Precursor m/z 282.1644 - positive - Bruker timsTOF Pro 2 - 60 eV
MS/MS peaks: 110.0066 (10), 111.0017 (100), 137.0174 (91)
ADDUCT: [M+H]+
PRECURSOR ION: C14H24N3OS+
FORMULA: C14H23N3OS
RDBE: 5
SMILES: CC(C)(C)CN(CCCO)Cc1cn2ccsc2n1
